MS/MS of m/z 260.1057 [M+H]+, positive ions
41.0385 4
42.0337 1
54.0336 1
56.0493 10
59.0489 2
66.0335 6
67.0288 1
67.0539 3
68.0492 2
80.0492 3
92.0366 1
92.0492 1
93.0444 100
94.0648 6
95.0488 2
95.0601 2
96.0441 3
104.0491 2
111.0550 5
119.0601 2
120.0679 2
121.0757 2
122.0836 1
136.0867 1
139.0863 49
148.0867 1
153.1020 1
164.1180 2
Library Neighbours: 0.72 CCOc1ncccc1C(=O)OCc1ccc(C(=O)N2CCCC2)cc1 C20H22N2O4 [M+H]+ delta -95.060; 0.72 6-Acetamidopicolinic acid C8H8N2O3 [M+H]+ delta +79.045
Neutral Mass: 259.0991
Candidate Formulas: C9H19ClFNO4 (-0.9 ppm), C10H17N3O3S (-2.5 ppm), C10H14F5NO (-4.4 ppm); 13 CHNOPSFCl formulas within 5 ppm
Formula: C10H17N3O3S
Groups: methoxy, sulfonamide, pyridine
Smiles: CCNS(=O)(=O)c1cc(NCCOC)ccn1
Instrument: Orbitrap ID-X
Collision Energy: NCE 60
